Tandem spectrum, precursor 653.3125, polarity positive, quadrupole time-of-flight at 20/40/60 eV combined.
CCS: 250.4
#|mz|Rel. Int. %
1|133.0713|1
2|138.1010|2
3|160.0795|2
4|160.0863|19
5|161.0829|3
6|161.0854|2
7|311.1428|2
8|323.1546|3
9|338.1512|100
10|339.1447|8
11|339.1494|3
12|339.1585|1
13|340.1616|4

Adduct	[2M+Na]+
Formula	C15H18FN7
Smiles	Cc1ccc(F)c(-n2nnnc2CNC(C)Cn2cccn2)c1
Name	{[1-(2-fluoro-5-methylphenyl)-1H-1,2,3,4-tetrazol-5-yl]methyl}[1-(1H-pyrazol-1-yl)propan-2-yl]amine
